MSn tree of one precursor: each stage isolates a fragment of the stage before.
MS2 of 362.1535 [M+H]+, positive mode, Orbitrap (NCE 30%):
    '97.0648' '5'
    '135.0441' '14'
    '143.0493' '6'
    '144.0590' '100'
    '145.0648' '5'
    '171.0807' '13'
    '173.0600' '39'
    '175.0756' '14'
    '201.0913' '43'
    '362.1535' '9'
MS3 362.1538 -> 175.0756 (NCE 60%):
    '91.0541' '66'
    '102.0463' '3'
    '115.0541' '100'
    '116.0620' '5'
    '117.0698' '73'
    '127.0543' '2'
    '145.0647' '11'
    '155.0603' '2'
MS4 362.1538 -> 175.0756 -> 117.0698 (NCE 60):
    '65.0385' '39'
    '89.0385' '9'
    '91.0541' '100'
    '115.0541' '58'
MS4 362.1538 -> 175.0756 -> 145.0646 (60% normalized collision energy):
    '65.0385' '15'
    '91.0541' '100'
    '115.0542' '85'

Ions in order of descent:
C18H24N3O3S+ -(C7H13N3OS)-> C11H11O2+ -(C2H2O2)-> C9H9+
C18H24N3O3S+ -(C7H13N3OS)-> C11H11O2+ -(CH2O)-> C10H9O+
Question: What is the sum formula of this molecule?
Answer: C18H23N3O3S
Question: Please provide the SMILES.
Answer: CCCc1nsc(NCC2(c3ccc4c(c3)OCO4)CCOCC2)n1
